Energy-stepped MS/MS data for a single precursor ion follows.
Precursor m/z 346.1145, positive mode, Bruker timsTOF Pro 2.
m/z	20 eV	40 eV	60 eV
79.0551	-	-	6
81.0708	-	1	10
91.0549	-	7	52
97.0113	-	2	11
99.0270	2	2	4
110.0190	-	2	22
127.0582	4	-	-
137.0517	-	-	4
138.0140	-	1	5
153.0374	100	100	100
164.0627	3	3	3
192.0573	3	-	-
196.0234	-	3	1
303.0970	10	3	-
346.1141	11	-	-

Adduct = [M+H]+
Fragments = 153.0374 C8H9OS+
Formula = C16H16FN5OS
Smiles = CCc1cc(C(=O)Nc2cc(-n3nnnc3C)ccc2F)sc1C
